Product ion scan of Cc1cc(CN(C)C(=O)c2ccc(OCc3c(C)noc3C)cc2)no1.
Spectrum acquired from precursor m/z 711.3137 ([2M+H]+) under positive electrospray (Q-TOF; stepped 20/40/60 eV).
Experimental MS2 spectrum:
+++ [>30%]: 121.0291 [C7H5O2+] 356.1608 [C19H22N3O4+] | ++ [5-30%]: 110.0606 [C6H8NO+] 230.0816 [C13H12NO3+]
Collision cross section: 258.2
